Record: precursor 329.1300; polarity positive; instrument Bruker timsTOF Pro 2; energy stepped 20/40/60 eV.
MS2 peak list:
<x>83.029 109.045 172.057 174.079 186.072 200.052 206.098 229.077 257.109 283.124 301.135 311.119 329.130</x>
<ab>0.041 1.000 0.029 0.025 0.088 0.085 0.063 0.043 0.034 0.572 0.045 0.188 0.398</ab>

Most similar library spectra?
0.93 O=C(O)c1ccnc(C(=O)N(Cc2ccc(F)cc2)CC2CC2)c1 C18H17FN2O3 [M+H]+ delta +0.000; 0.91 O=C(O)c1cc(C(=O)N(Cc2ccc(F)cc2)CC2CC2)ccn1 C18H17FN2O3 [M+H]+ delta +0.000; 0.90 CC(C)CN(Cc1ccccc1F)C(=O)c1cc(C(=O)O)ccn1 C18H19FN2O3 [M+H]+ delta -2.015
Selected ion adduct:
[M+H]+
Monoisotopic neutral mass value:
328.1223
Formula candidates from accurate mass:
C18H17FN2O3 (+1.2 ppm), C8H18F2N8O2S (-4.3 ppm), C18H20N2O2S (-5.6 ppm), C9H22FN6O2PS (-5.9 ppm), C10H22ClFN6OS (-6.4 ppm); 59 CHNOPSFCl formulas within 10 ppm
Formula:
C18H17FN2O3
Diagnostic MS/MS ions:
109.045 = fluorobenzyl
Output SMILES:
c1(CN(CC2CC2)C(=O)c2ccnc(C(=O)O)c2)ccccc1F
